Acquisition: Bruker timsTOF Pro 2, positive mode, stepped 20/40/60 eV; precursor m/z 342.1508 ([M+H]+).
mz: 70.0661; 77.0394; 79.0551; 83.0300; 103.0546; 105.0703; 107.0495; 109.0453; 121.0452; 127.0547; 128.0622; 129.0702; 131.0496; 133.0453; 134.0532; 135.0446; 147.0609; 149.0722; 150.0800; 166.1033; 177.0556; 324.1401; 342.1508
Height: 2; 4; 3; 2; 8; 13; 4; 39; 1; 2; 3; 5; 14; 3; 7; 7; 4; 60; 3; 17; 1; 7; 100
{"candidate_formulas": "C20H20FNO3 (+2.4 ppm), C10H18F3N7O3 (+3.5 ppm), C18H17F2N5 (-4.9 ppm); 49 CHNOPSFCl formulas within 10 ppm", "formula": "C20H20FNO3", "smiles": "O=C(O)c1ccc(CCC(=O)N2CCCC2c2cccc(F)c2)cc1"}
